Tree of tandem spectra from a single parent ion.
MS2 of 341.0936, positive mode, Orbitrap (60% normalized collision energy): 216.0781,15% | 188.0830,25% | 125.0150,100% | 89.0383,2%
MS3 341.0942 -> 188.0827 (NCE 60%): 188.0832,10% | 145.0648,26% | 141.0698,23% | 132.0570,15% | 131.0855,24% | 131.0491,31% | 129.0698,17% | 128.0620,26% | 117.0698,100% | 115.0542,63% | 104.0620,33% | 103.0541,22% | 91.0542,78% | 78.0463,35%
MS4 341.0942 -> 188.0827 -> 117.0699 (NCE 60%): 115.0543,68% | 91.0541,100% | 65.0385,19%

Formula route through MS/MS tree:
C20H18ClO3+ -(C8H6ClO)-> C12H12O2+
Adduct	[M+H]+
Formula	C20H17ClO3
Smiles	O=c1oc2cc(OCc3ccccc3Cl)ccc2c2c1CCCC2
